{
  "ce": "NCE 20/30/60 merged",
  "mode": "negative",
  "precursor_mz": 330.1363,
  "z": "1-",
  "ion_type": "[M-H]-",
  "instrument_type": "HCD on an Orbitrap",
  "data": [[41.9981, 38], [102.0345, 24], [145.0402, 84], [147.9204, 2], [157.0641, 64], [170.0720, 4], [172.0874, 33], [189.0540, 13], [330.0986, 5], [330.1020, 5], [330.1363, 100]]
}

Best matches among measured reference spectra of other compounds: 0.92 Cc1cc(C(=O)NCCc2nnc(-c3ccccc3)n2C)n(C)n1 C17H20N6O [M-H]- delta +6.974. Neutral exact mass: 331.1433. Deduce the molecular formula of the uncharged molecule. C19H17N5O. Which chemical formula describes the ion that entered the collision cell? C19H16N5O-. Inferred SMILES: Cn1c(CCNC(=O)c2cccc(C#N)c2)nnc1-c1ccccc1.
